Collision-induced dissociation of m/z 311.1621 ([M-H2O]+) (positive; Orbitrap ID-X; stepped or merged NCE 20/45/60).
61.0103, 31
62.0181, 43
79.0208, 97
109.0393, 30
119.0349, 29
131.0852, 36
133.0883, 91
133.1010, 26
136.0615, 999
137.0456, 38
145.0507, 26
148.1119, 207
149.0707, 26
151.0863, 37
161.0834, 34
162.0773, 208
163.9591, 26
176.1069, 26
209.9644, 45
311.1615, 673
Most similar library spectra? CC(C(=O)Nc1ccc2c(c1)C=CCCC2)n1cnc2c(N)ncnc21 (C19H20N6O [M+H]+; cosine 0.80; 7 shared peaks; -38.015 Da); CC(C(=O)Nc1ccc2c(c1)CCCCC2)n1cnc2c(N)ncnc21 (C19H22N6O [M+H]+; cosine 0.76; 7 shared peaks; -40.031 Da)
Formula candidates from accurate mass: C18H23N3O3 (-2.2 ppm), C10H25ClFN7O2 (-3.1 ppm), C11H23N9OS (-4.3 ppm); 17 CHNOPSFCl formulas within 5 ppm
Molecular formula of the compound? C18H23N3O3
Annotation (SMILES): COc1cc(=O)[nH]cc1C(=O)N1CCCCCC1c1cccn1C
